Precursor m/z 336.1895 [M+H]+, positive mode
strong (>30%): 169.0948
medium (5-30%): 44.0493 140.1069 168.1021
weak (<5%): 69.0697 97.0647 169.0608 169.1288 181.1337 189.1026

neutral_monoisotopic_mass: 335.1821
Composition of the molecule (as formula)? C15H24F3N3O2
Major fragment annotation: 169.0948 C6H12F3N2+, 168.1021 C9H14NO2+, 140.1069 C8H14NO+
Tentative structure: CC(NC(=O)C1CCCC1)C(=O)N1CCN(CC(F)(F)F)CC1
Instrument: Orbitrap ID-X
Energy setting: NCE 20%
